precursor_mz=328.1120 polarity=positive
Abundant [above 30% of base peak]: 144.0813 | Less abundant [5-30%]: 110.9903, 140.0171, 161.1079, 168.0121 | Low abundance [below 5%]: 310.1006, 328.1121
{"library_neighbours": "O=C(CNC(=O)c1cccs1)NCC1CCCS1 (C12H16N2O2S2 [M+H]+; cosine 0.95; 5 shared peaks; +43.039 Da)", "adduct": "[M+H]+", "neutral_mass": "327.1041", "formula": "C17H17N3O2S", "precursor_ion": "C17H18N3O2S+", "fragments": "168.0121 C7H6NO2S+, 161.1079 C10H13N2+, 144.0813 C10H10N+", "groups": "amide, benzene ring, indole, thiophene", "smiles": "O=C(CNC(=O)c1cccs1)NCCc1c[nH]c2ccccc12", "name": "N-[2-(1H-indol-3-yl)ethyl]-2-[(thiophen-2-yl)formamido]acetamide", "instrument": "Bruker timsTOF Pro 2", "collision_energy": "20 eV", "ccs": "168.0"}
